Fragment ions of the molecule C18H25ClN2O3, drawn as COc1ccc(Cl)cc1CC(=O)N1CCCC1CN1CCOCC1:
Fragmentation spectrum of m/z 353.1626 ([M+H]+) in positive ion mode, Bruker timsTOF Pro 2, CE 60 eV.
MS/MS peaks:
84.081(368) C5H10N+;91.055(62) C7H7+;112.008(63) C6H5Cl+;125.016(1000) C7H6Cl+;127.032(116) C7H8Cl+;
140.003(169) C7H5ClO+;155.027(506) C8H8ClO+;167.998(122) C8H5ClO2+;220.053(115) C12H11ClNO+;234.069(196) C13H13ClNO+;
251.072(111);266.095(86) C14H17ClNO2+
Collision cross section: 179.7
